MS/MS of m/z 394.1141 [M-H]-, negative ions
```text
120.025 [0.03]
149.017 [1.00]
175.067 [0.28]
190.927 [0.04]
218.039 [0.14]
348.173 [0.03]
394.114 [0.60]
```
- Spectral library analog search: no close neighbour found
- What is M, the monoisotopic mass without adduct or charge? 395.1216
- Possible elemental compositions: C14H25F4NO3S2 (+0.5 ppm), C20H18FN5OS (-0.6 ppm), C15H18F5N5S (+2.7 ppm), C15H13F4N9 (-4.1 ppm), C18H23FN3O2PS (-4.8 ppm); 72 CHNOPSFCl formulas within 5 ppm
- Which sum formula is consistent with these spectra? C20H18FN5OS
- Equivalents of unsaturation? 14
- Candidate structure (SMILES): Cn1nc(-c2ccc(F)cc2)cc1C(=O)NCCn1ccc(-c2ccsc2)n1
- MS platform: Orbitrap ID-X
- Collision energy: NCE 20
